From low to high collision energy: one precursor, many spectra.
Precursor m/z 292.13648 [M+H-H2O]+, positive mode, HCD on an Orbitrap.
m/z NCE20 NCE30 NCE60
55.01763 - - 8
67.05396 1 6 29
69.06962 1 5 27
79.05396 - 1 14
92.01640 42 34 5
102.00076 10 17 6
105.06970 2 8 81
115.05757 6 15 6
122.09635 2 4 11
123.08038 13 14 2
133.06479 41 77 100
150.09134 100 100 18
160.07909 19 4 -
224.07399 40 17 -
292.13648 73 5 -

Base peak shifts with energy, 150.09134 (C9H12NO+) first, then 133.06479 (C9H9O+) at the top of the ramp.
Note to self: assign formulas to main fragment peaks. 224.07399 C11H14NO2S+; 160.07909 C7H14NOS+; 150.09134 C9H12NO+; 133.06479 C9H9O+; 123.08038 C8H11O+; 122.09635 C8H12N+; 115.05757 C6H11S+; 105.06970 C8H9+
Elemental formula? C16H23NO3S
Give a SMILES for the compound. C1(O)(CNC(=O)CSC2CCCC2)CCCc2occc21
